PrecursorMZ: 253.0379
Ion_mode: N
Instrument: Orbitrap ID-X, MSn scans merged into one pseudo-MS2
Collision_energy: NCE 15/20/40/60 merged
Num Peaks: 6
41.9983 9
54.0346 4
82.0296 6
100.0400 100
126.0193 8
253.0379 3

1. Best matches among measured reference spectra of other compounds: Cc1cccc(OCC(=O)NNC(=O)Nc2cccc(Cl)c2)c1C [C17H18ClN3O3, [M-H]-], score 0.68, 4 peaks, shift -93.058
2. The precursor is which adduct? [M-H]-
3. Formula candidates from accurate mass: C9H13ClF2N2S (-1.7 ppm), C10H11N2O4P (-1.8 ppm), C11H11ClN2O3 (-2.5 ppm), C6H8F2N4O5 (-4.3 ppm), C11H14Cl2F2 (+4.4 ppm); 12 CHNOPSFCl formulas within 5 ppm
4. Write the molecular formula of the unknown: C11H11ClN2O3
5. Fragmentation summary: 126.0193 C5H4NO3-, 100.0400 C4H6NO2-, 82.0296 C4H4NO-, 54.0346 C3H4N-, 41.9983 CNO-
6. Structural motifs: carboxylic acid; urea; benzene ring; aryl chloride
7. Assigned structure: O=C(Nc1ccc(Cl)cc1)NC1(C(=O)O)CC1
